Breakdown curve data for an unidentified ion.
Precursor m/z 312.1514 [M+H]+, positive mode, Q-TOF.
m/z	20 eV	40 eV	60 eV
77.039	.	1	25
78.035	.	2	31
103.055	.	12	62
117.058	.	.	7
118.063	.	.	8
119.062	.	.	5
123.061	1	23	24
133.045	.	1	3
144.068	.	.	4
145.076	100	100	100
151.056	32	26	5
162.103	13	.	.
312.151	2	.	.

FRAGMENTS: 162.103 C9H12N3+; 151.056 C9H8FO+; 145.076 C9H9N2+; 123.061 C8H8F+; 103.055 C8H7+; 77.039 C6H5+
FORMULA: C18H18FN3O
SMILES: CC(NC1CCOc2ccc(F)cc21)c1cn2ccccc2n1
